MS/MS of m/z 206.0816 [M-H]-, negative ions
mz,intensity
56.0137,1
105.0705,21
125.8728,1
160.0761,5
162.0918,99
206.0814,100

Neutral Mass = 207.0895
Candidate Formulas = C6H14ClN5O (+0.9 ppm), C9H15F2NS (-2.2 ppm), C11H13NO3 (-3.2 ppm); 4 CHNOPSFCl formulas within 5 ppm
Formula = C11H13NO3
Smiles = Cc1ccc(C(=O)NCC(=O)O)cc1C
Name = 3,4-Dimethylhippuric acid
Instrument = Orbitrap ID-X
Collision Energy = NCE 20%
